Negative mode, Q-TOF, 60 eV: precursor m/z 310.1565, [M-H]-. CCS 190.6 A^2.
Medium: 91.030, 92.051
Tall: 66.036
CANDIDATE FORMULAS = C18H21N3O2 (+1.3 ppm), C13H24F3N3S (-1.7 ppm), C12H27Cl2N5 (-1.8 ppm), C16H20F3N3 (+9.1 ppm); 26 CHNOPSFCl formulas within 10 ppm
FORMULA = C18H21N3O2
SMILES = Cc1ccc(C(=O)N2CCC(NC(=O)c3cc[nH]c3)CC2)cc1
